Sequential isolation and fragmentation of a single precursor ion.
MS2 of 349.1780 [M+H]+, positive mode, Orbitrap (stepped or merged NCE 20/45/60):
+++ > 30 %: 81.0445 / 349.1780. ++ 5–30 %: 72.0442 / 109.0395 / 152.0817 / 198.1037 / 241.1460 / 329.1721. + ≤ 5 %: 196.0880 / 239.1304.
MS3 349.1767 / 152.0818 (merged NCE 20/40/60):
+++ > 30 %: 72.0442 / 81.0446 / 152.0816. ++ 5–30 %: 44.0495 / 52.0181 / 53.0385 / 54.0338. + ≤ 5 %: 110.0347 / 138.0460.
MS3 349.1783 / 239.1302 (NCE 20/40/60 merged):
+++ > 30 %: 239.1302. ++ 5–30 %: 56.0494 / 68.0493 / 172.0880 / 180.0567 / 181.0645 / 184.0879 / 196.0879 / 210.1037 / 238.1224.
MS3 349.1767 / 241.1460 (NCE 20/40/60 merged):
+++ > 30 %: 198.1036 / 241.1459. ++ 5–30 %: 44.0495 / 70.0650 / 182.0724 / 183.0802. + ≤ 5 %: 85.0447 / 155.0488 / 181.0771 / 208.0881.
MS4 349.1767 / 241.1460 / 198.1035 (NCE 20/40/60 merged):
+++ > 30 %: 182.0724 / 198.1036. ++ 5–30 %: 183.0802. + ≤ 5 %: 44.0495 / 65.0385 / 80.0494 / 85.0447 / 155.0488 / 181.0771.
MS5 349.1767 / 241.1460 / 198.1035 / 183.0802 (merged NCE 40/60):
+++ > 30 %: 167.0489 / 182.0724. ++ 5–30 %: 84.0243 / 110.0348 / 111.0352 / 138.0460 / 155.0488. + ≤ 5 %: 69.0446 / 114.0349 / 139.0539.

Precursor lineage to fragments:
C16H22FN6O2+, minus C9H12FN3O gives C7H10N3O+
C16H22FN6O2+, minus C5H6N2O gives C11H16FN4O+
C16H22FN6O2+, minus C5H4N2O gives C11H18FN4O+, minus C2H5N gives C9H13FN3O+, minus CH3 gives C8H10FN3O+
Question: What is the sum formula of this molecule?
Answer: C16H21FN6O2
Question: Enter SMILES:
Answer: CC(C)c1nc(N2CCN(C(=O)Cn3cccn3)CC2)[nH]c(=O)c1F
